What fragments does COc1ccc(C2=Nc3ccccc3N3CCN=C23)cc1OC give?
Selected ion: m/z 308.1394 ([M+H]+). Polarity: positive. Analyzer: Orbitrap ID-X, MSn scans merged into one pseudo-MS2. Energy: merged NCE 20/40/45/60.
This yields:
264.1130 (100), 292.1081 (92), 264.0767 (54), 206.0712 (43), 293.1159 (41), 308.1398 (35), 249.0896 (32), 248.0818 (30), 221.0709 (23), 262.0973 (19), 207.0791 (18), 218.0713 (17)
